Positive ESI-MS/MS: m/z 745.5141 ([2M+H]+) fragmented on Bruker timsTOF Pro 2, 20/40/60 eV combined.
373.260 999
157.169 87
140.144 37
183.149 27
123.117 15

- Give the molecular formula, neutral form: C21H32N4O2
- Assigned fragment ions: 373.260 C21H33N4O2+, 157.169 C9H21N2+, 140.144 C9H18N+
- Double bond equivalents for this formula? 8
- What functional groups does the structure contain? amide, secondary amine, urea, benzene ring, piperidine
- Inferred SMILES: CC1(C)CC(NC(=O)NCc2cccc(NC(=O)C3CC3)c2)CC(C)(C)N1
